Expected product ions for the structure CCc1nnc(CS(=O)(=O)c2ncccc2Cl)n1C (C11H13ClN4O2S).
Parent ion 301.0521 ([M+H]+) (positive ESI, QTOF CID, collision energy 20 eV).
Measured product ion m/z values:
strong (>30%): 125.095 237.091 301.053 [C11H14ClN4O2S+]
medium (5-30%): 124.088 [C6H10N3+] 140.082
Collision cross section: 164.1
